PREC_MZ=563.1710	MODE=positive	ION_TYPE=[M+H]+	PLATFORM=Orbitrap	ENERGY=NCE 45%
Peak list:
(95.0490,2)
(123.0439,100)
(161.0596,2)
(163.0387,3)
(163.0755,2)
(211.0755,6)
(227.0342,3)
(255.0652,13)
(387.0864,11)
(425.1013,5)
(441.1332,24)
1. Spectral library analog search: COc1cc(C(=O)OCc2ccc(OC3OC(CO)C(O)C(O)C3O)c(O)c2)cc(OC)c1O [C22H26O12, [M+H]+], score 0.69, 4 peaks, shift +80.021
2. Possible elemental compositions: C19H34Cl2FN6O6P (-0.2 ppm), C34H26O8 (+1.7 ppm), C17H27ClF4N10O3S (+4.3 ppm); 351 CHNOPSFCl formulas within 5 ppm
3. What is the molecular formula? C34H26O8
4. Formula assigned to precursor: C34H27O8+
5. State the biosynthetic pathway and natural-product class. Shikimates and Phenylpropanoids; Isoflavonoids
6. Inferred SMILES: Oc1cc(-c2cc3ccc(O)cc3o2)cc2c1C1C=C(C)CC3c4ccc(O)cc4OC(c4ccc(O)cc4O)(O2)C13
7. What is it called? Albanol A
8. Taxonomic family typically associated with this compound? Moraceae
